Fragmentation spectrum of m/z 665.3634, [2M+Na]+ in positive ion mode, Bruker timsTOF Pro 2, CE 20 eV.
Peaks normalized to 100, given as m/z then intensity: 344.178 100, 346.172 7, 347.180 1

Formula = C17H27N3OS
Fragments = 344.178 C17H27N3NaOS+
